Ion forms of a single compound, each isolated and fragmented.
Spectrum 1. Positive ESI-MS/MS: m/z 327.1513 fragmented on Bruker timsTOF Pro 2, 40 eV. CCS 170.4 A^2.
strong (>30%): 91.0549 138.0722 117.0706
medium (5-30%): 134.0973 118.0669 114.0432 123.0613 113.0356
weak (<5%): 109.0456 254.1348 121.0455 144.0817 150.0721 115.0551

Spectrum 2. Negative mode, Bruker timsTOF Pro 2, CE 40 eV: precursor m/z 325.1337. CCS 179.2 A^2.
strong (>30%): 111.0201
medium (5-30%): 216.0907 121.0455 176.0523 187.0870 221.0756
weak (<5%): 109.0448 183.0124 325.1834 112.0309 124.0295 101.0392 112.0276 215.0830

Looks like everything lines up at 326.1440 from 327.1513 as [M+H]+, 326.1410 from 325.1337 as [M-H]- neutral.
Molecular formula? C19H19FN2O2. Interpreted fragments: from the [M+H]+ precursor, 138.0722 C8H9FN+, 123.0613 C8H8F+, 114.0432 C4H6N2O2+, 113.0356 C4H5N2O2+, 109.0456 C7H6F+. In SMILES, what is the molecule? O=C1NC(Cc2cccc(F)c2)C(=O)NC1CCc1ccccc1.
